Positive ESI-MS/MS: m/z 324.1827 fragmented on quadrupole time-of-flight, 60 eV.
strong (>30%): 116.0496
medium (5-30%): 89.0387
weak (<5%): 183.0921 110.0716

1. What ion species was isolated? [M+H]+
2. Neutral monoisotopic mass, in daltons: 323.1746
3. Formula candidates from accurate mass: C15H30FNOS2 (+0.4 ppm), C18H21N5O (+2.5 ppm), C17H25NO5 (+6.7 ppm), C15H27F2NO2S (+7.3 ppm), C11H26N5O4P (+9.8 ppm); 22 CHNOPSFCl formulas within 10 ppm
4. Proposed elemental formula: C18H21N5O
5. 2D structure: COC1CC(c2nc(C3CC3)n[nH]2)N(Cc2cccc(C#N)c2)C1
